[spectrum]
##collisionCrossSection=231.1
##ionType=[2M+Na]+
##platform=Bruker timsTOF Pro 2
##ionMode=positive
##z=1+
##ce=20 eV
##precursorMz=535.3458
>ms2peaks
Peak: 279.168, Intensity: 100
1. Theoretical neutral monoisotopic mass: 256.1787
2. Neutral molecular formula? C13H24N2O3
3. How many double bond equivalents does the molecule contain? 3
